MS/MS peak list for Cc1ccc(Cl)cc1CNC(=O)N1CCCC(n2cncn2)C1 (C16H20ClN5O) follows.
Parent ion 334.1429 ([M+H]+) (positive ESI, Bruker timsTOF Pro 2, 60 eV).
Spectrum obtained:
mz = 67.055 | intensity = 0.03; mz = 77.039 | intensity = 0.05; mz = 82.066 | intensity = 0.03; mz = 84.081 | intensity = 1.00; mz = 103.055 | intensity = 0.12; mz = 139.031 | intensity = 0.34
CCS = 168.8
